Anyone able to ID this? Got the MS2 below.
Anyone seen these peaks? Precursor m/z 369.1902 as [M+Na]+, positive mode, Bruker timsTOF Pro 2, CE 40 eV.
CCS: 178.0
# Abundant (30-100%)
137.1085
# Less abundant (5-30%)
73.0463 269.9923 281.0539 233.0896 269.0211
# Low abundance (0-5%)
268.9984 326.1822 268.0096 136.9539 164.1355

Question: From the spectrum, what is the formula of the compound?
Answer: C18H26N4O3
Question: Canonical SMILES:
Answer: COc1cccc(OCCNC(=O)NC(C)c2c(C)nn(C)c2C)c1
